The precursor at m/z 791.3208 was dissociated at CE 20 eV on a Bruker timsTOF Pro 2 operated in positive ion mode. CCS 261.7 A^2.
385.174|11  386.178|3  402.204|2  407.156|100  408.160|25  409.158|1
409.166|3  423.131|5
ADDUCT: [2M+Na]+
FORMULA: C19H23F3N2O3
